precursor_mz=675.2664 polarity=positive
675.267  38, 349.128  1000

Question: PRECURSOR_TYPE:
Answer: [2M+Na]+
Question: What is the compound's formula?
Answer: C17H18N4O3
Question: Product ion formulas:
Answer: 349.128 C17H18N4NaO3+
Question: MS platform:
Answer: Bruker timsTOF Pro 2
Question: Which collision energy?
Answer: 20 eV
Question: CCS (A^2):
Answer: 247.8
